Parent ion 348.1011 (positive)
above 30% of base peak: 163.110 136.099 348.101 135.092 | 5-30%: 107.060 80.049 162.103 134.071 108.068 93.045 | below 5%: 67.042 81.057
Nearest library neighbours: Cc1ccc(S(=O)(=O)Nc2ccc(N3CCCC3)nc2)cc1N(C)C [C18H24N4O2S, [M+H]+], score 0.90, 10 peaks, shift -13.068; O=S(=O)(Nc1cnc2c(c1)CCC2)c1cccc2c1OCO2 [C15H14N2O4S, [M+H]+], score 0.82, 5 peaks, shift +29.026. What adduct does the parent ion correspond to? [M+H]+. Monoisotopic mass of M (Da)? 347.0940. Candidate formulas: C16H17N3O4S (-0.4 ppm), C15H19ClFNO5 (+0.7 ppm), C17H18NO5P (+4.5 ppm); 43 CHNOPSFCl formulas within 5 ppm. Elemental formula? C16H17N3O4S. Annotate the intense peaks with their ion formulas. 163.110 C9H13N3+; 162.103 C9H12N3+; 136.099 C8H12N2+; 135.092 C8H11N2+; 134.071 C7H8N3+; 108.068 C6H8N2+; 107.060 C6H7N2+; 80.049 C5H6N+. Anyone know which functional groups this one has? sulfonamide, benzene ring, pyridine, pyrrolidine. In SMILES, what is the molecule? O=S(=O)(Nc1ccc(N2CCCC2)nc1)c1cccc2c1OCO2. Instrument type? Orbitrap ID-X, MSn scans merged into one pseudo-MS2. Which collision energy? NCE 20/40/45/60 merged.
